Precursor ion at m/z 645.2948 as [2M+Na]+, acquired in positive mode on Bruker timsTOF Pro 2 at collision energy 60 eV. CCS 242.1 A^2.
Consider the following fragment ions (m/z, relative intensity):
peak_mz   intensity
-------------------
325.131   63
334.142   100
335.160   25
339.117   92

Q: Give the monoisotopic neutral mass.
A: 311.1521
Q: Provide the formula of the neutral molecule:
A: C19H21NO3
Q: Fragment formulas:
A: 334.142 C19H21NNaO3+
Q: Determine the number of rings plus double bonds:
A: 10
